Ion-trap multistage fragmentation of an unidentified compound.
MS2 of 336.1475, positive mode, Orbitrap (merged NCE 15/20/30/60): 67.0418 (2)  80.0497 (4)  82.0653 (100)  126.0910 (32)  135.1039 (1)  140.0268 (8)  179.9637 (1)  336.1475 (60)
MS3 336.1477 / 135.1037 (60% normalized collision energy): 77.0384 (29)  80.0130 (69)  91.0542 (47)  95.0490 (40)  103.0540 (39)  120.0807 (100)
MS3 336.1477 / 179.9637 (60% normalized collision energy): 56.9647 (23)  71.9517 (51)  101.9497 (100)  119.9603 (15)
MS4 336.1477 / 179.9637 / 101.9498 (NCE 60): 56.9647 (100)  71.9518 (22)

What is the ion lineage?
C17H23ClN3O2+, minus C8H10ClN2O2 gives C9H13N+
1. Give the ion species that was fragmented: [M+H]+
2. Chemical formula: C17H22ClN3O2
3. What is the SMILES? O=C(CCC1CCNC1)NC1CCN(c2cccc(Cl)c2)C1=O
